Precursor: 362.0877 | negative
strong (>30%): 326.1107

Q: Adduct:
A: [M+Cl]-
Q: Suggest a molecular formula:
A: C18H15F2N3O
Q: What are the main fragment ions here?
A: 326.1107 C18H14F2N3O-
Q: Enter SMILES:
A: c1(C(=O)NCc2ccc(-n3ccnc3)c(F)c2)cc(F)ccc1C
Q: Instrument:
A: Orbitrap ID-X
Q: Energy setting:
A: NCE 20%
